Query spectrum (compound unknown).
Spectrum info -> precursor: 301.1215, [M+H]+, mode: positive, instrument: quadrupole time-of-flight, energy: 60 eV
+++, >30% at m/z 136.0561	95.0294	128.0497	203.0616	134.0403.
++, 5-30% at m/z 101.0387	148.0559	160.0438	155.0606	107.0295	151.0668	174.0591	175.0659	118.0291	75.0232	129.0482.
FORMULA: C14H13FN6O
SMILES: Cc1c(C(=O)Nc2nncn2C)cnn1-c1ccccc1F
